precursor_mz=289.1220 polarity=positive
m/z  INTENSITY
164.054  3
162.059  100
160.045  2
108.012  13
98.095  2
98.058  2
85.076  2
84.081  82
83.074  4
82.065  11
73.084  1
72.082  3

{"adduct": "[M+H-H2O]+", "formula": "C12H22N2O5S", "fragments": "162.059 C6H12NO2S+, 108.012 C2H6NO2S+, 84.081 C5H10N+", "diagnostic_ions": "84.081 = tetrahydropyridinium (piperidine type)", "smiles": "CC(C)N(CC(=O)O)C(=O)C1CCN(S(C)(=O)=O)CC1", "instrument": "Bruker timsTOF Pro 2", "collision_energy": "40 eV", "ccs": "158.9"}
